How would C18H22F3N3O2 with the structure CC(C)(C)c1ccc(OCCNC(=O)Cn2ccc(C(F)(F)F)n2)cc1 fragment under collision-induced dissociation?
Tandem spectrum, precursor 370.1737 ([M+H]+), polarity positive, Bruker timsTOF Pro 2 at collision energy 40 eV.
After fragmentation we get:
m/z,intensidade,atribuição
72.045,18,C3H6NO+
149.033,88,C5H4F3N2+
156.038,9,
176.044,35,C6H5F3N3+
200.063,53,C8H8F2N3O+
220.070,100,C8H9F3N3O+
